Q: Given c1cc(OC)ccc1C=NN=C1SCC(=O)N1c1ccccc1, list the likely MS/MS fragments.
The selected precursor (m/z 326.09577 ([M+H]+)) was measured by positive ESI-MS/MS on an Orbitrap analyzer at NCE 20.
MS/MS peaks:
326.09582(999) <C17H16N3O2S+>; 193.04295(597) <C9H9N2OS+>; 134.05992(230) <C8H8NO+>; 218.03841(98) <C10H8N3OS+>
